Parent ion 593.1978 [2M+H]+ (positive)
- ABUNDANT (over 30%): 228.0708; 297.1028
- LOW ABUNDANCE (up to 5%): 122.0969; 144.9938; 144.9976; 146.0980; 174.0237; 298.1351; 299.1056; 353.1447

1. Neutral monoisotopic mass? 296.0943
2. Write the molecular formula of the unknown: C12H16N4O3S
3. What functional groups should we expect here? sulfonamide, piperidine, furan
4. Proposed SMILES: Cc1ccc(S(=O)(=O)N2CCCC(n3ccnn3)C2)o1
5. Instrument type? Bruker timsTOF Pro 2
6. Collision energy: stepped 20/40/60 eV
7. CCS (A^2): 237.0
